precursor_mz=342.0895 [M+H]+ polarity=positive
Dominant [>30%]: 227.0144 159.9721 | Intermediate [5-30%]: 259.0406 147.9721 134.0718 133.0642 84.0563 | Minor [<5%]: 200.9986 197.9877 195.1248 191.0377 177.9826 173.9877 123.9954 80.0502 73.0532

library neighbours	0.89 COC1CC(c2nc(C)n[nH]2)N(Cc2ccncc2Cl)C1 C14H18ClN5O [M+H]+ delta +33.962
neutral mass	341.0810
candidate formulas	C12H16ClN7OS (-1.0 ppm), C17H12FN3O4 (+3.0 ppm), C14H17Cl2N5O (+3.5 ppm), C10H19ClF3NO6 (-9.0 ppm); 89 CHNOPSFCl formulas within 10 ppm
formula	C14H17Cl2N5O
smiles	COC1CC(c2nc(C)n[nH]2)N(Cc2ncc(Cl)cc2Cl)C1
name	3,5-dichloro-2-{[(2S,4R)-4-methoxy-2-(3-methyl-1H-1,2,4-triazol-5-yl)pyrrolidin-1-yl]methyl}pyridine
instrument	Bruker timsTOF Pro 2
collision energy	40 eV
ccs	176.1
